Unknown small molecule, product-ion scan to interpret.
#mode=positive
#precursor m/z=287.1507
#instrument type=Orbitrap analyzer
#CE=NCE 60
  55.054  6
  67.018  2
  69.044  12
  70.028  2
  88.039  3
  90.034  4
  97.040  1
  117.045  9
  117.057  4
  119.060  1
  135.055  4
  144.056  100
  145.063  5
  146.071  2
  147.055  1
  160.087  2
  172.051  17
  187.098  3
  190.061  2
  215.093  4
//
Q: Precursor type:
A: [M+H]+
Q: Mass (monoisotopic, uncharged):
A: 286.1430
Q: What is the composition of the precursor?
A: C15H19N4O2+
Q: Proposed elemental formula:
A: C15H18N4O2
Q: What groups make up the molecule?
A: amide; pyridine; pyrazole
Q: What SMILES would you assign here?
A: CC1CCOCCN1C(=O)c1ccnc(-n2cccn2)c1
